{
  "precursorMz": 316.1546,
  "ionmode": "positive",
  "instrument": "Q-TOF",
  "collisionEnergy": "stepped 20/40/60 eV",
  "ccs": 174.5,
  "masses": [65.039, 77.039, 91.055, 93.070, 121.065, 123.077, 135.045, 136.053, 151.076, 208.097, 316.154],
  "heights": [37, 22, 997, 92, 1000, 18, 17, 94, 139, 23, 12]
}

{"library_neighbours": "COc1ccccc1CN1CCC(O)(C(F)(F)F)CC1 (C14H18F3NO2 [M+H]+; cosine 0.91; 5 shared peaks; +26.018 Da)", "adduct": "[M+H]+", "formula": "C18H21NO4", "fragments": "151.076 C9H11O2+; 136.053 C8H8O2+; 121.065 C8H9O+; 93.070 C7H9+; 91.055 C7H7+", "smiles": "COc1ccccc1CNC(=O)COc1ccc(C)cc1OC", "name": "2-(2-methoxy-4-methylphenoxy)-N-[(2-methoxyphenyl)methyl]acetamide"}
